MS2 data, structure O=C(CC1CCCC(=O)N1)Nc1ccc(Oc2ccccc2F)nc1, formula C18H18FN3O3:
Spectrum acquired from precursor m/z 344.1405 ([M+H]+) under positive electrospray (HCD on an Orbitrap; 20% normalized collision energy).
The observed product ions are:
- s, above 30% of base peak: 98.060 205.077 247.088 344.140
- m, 5-30%: 140.071
